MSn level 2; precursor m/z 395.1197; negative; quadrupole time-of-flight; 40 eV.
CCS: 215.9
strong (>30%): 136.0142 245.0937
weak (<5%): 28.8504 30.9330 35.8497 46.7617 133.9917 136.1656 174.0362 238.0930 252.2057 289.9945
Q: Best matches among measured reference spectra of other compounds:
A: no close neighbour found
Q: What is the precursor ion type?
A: [M-H]-
Q: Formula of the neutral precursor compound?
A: C17H21FN4O4S
Q: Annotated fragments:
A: 133.9917 C3H4NO3S-
Q: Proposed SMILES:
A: CCCc1cc(C(=O)Nc2ccc(F)c(S(=O)(=O)N3CCOCC3)c2)[nH]n1
Q: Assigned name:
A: N-[4-fluoro-3-(morpholine-4-sulfonyl)phenyl]-3-propyl-1H-pyrazole-5-carboxamide
